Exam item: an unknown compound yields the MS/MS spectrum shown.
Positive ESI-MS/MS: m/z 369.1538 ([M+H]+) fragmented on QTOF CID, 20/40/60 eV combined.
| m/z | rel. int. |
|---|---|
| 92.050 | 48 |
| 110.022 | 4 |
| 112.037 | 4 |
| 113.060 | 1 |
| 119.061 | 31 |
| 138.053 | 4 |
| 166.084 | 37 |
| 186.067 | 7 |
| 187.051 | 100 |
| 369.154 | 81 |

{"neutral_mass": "368.1460", "formula": "C17H19F3N4O2", "groups": "amide, tertiary amine, pyridine, piperidine, pyrimidine, trifluoromethyl", "smiles": "Cc1ccc2ncc(C(=O)NC3CCCN(CC(F)(F)F)C3)c(=O)n2c1"}
